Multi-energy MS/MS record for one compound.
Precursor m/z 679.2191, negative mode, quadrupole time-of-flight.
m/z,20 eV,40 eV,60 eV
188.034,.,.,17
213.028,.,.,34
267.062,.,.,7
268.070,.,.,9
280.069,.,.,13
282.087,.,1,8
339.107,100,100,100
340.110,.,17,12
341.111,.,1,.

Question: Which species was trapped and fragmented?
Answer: [2M-H]-
Question: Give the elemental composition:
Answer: C15H15F3N4O2
Question: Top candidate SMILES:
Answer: CNC(=O)Cn1nc(NC(=O)c2ccc(C(F)(F)F)cc2)cc1C
